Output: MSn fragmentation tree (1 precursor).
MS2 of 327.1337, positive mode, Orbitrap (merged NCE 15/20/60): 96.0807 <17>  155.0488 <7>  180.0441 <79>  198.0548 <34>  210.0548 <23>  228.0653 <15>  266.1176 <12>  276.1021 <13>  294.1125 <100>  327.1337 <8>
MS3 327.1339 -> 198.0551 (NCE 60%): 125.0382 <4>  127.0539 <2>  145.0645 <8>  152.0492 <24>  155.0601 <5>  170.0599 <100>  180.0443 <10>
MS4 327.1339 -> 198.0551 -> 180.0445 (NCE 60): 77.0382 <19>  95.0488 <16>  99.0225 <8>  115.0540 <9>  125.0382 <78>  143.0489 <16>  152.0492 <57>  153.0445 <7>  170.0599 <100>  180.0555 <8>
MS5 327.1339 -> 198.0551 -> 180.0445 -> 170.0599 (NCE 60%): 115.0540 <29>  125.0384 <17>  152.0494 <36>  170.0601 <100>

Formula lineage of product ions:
C18H19N2O4+ -(C6H11NO2)-> C12H8NO2+ -(H2O)-> C12H6NO+
Adduct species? [M+H]+. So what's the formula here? C18H18N2O4. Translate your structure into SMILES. O=C(CCCCCN1C(=O)c2cccc3cccc(c23)C1=O)NO. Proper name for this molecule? scriptaid.
